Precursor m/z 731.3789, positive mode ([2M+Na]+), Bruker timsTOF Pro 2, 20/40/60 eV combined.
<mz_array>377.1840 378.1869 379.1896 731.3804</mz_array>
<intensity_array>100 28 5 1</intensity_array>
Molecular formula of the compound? C21H26N2O3. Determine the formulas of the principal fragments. 377.1840 C21H26N2NaO3+. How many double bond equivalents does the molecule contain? 10.
